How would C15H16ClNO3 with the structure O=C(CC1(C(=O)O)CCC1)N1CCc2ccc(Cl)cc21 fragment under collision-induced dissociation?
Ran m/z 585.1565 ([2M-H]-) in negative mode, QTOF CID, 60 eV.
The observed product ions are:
{95.050, 8%}
{111.009, 46%}
{139.041, 34%}
{152.027, 100%}
Ion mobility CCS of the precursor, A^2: 227.5
